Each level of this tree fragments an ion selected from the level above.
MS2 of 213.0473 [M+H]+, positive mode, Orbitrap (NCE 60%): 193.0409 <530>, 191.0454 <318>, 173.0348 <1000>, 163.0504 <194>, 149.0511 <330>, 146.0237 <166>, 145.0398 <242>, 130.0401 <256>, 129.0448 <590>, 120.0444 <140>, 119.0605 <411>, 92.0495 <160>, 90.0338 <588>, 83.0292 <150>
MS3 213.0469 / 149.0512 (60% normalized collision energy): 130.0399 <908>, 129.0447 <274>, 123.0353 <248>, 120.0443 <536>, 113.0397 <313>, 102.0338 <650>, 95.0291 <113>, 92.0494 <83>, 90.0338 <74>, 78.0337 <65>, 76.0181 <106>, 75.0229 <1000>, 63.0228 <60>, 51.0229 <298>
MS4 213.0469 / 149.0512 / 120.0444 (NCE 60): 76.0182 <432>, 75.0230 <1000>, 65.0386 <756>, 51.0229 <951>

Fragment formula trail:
C9H7F2N2O2+, minus CHFO2 gives C8H6FN2+
Composition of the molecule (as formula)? C9H6F2N2O2. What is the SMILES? O=C(O)c1ccc2nc(C(F)F)[nH]c2c1. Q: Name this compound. 2-(difluoromethyl)-1H-1,3-benzodiazole-5-carboxylic acid.
